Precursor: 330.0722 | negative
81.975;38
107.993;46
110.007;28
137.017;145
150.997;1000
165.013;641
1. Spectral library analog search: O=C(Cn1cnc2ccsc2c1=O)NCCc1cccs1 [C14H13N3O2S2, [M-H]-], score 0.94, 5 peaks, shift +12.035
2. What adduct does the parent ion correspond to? [M-H]-
3. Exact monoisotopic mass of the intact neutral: 331.0791
4. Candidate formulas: C16H14FN3O2S (+1.2 ppm), C9H19Cl2N5O4 (-5.8 ppm), C14H18ClNO6 (-8.4 ppm); 75 CHNOPSFCl formulas within 10 ppm
5. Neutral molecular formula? C16H14FN3O2S
6. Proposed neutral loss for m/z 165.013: C9H8FNO
7. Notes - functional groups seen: amide, benzene ring, thiophene, pyrimidine, aryl fluoride
8. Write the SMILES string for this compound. O=C(Cn1cnc2ccsc2c1=O)NCCc1ccc(F)cc1
9. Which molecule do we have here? N-[2-(4-fluorophenyl)ethyl]-2-{4-oxo-3H,4H-thieno[3,2-d]pyrimidin-3-yl}acetamide
10. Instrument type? Bruker timsTOF Pro 2
11. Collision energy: 40 eV
12. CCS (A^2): 177.3
